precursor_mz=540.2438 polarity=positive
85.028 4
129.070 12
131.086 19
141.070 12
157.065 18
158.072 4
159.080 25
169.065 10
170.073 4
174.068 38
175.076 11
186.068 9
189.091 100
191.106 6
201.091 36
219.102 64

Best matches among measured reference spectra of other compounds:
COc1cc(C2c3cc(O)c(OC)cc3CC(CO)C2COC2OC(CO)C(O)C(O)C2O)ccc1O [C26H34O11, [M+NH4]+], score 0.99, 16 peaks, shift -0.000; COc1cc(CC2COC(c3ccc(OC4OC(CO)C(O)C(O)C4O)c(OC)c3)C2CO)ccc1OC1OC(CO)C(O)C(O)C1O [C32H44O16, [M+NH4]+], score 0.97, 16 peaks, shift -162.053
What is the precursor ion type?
[M+NH4]+
Mass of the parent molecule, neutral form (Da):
522.2101
What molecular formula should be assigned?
C26H34O11
Main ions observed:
219.102 C13H15O3+; 189.091 C12H13O2+; 174.068 C11H10O2+
What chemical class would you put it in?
Lignans, neolignans and related compounds / Lignan glycosides
Give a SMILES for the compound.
COc1cc(C2c3cc(O)c(OC)cc3CC(COC3OC(CO)C(O)C(O)C3O)C2CO)ccc1O
Instrument:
Orbitrap ID-X
Collision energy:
60% (normalized)
